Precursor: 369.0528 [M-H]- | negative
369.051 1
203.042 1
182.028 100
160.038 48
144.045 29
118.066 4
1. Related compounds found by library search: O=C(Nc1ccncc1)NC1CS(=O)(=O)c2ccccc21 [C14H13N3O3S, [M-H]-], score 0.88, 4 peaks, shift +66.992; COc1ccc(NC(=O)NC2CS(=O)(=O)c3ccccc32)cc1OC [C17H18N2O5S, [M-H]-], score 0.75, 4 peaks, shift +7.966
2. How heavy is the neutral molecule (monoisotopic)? 370.0599
3. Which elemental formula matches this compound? C16H13F3N2O3S
4. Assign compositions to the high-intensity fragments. 182.028 C8H8NO2S-; 160.038 C7H5F3N-; 144.045 C9H6NO-; 118.066 C8H8N-
5. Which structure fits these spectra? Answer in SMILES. O=C(Nc1ccc(C(F)(F)F)cc1)NC1CS(=O)(=O)c2ccccc21
6. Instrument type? Bruker timsTOF Pro 2
7. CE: 20 eV
8. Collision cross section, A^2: 182.4
